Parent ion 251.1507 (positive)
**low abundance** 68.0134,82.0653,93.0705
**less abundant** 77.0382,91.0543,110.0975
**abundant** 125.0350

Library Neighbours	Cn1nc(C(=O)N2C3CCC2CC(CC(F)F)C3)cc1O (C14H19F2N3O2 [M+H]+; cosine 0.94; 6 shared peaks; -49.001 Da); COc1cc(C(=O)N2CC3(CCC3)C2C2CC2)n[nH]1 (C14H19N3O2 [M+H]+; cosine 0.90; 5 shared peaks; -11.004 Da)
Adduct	[M+H]+
Neutral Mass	250.1430
Candidate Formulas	C12H18N4O2 (+1.8 ppm), C9H19FN4O3 (-2.8 ppm), C11H23ClN2O2 (-5.5 ppm); 7 CHNOPSFCl formulas within 10 ppm
Formula	C12H18N4O2
Precursor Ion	C12H19N4O2+
Fragments	125.0350 C5H5N2O2+; 110.0975 C7H12N+; 91.0543 C7H7+; 82.0653 C5H8N+; 77.0382 C6H5+
Groups	amide, primary amine, pyrazole
Smiles	Cn1nc(C(=O)NC2CC(N)C23CCC3)cc1O
Instrument	Bruker timsTOF Pro 2
Collision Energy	40 eV
Ccs	161.6
